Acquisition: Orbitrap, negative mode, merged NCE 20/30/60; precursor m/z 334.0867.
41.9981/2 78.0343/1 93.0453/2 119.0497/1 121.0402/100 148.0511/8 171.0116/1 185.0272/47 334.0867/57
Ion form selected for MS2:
[M-H]-
Formulas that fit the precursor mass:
C15H17N3O4S (0.0 ppm), C11H21F3NO3PS (+2.4 ppm), C9H23Cl2N5O2S (-2.9 ppm), C16H18FN3S2 (+4.1 ppm); 42 CHNOPSFCl formulas within 5 ppm
Neutral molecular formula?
C15H17N3O4S
Which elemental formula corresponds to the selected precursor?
C15H16N3O4S-
Which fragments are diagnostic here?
41.9981 = cyanate
Unsaturation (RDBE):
9
Candidate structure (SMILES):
COc1ccc(C)cc1S(=O)(=O)N1CCc2nc[nH]c(=O)c2C1
